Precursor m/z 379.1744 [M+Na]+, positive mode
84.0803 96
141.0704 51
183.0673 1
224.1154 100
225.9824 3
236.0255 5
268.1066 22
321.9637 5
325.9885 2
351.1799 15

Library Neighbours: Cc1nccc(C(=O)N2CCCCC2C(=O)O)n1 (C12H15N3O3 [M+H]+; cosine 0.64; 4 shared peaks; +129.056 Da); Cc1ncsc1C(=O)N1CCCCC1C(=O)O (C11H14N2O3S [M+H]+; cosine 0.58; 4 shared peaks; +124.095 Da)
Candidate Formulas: C19H24N4O3 (+1.0 ppm), C13H26F2N4O5 (-5.5 ppm), C16H28N4O3S (-8.5 ppm), C16H34ClO4P (-8.8 ppm); 52 CHNOPSFCl formulas within 10 ppm
Formula: C19H24N4O3
Smiles: Cc1nc(C(=O)N2CCCCC2C(=O)O)nn1-c1ccccc1C(C)C
Instrument: Bruker timsTOF Pro 2
Collision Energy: 40 eV
Ccs: 196.6
